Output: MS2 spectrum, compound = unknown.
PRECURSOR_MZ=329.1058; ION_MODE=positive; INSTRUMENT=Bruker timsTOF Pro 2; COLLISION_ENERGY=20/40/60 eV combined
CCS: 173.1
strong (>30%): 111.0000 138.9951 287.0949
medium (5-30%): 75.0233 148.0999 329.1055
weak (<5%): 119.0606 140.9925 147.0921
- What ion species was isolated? [M+H]+
- Formula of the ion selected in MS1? C18H18ClN2O2+
- What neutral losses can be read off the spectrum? C2H2O (ketene) to 287.0949
- Molecular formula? C18H17ClN2O2
- From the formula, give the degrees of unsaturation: 11
- Substructures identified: amide, benzene ring, aryl chloride
- Resolved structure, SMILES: c1cccc2c1N(C(C)=O)CCCN2C(=O)c1cccc(Cl)c1
- Compound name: 1-[5-(3-chlorobenzoyl)-2,3,4,5-tetrahydro-1H-1,5-benzodiazepin-1-yl]ethan-1-one
